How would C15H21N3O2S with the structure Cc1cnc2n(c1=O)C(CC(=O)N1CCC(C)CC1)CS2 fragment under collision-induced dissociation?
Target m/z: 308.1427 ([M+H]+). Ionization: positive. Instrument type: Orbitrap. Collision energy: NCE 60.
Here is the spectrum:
67.0177	5
69.0334	3
94.0651	7
96.0443	3
96.0807	8
98.0963	9
100.1120	6
122.0600	42
126.0010	3
138.1277	44
141.0698	7
143.0275	6
153.0698	3
166.1227	100
181.0432	28
209.0384	6
